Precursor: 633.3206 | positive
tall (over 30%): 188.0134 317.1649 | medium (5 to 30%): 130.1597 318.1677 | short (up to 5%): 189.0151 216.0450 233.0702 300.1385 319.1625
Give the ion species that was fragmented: [2M+H]+
Which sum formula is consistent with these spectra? C13H24N4O3S
Exercise: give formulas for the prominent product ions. 130.1597 C8H20N+
Q: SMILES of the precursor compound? CCC(CC)CN(CC)C(=O)c1cnn(C)c1S(N)(=O)=O
What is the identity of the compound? N-ethyl-N-(2-ethylbutyl)-1-methyl-5-sulfamoyl-1H-pyrazole-4-carboxamide
Instrument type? Bruker timsTOF Pro 2
CE: stepped 20/40/60 eV
CCS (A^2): 237.2
